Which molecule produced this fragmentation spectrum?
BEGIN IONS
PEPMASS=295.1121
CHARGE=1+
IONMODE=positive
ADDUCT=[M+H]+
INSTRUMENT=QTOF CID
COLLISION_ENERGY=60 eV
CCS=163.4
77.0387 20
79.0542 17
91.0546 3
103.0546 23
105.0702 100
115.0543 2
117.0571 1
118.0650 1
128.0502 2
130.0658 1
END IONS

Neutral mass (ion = [M+H]+): 295.1121 - 1.0073 = 294.1048 Da.
Taking C14H18N2O3S from the 38 candidates at 10 ppm (+3.4 ppm error, RDBE 7).
Working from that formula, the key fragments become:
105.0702 C8H9+, loss of C6H10N2O3S
103.0546 C8H7+, loss of C6H12N2O3S
91.0546 C7H7+, loss of C7H12N2O3S; benzyl/tropylium
79.0542 C6H7+, loss of C8H12N2O3S
77.0387 C6H5+, loss of C8H14N2O3S; phenyl
Proposed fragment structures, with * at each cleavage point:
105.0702 *Cc1ccccc1C
103.0546 *Cc1ccccc1C
91.0546 *c1ccccc1C
79.0542 *c1ccccc1*
Assigned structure COCCS(=O)Cc1noc(Cc2ccccc2C)n1; molecular formula C14H18N2O3S.
